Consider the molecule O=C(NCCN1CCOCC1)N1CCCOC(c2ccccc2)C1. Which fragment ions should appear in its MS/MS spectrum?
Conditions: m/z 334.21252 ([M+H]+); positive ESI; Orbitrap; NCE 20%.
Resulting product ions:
m/z=334.21173, rel_int=79, id=C18H28N3O3+
m/z=247.14412, rel_int=55, id=C14H19N2O2+
m/z=205.08611, rel_int=19
m/z=178.12263, rel_int=60, id=C11H16NO+
m/z=157.09701, rel_int=100, id=C7H13N2O2+
